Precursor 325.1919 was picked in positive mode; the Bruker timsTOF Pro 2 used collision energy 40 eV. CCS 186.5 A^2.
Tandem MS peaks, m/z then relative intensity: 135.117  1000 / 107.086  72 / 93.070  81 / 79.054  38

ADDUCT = [M+H]+
FORMULA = C20H24N2O2
SMILES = c1cc2c(cc1C(=O)NC13CC4CC(CC(C4)C1)C3)CCC(=O)N2
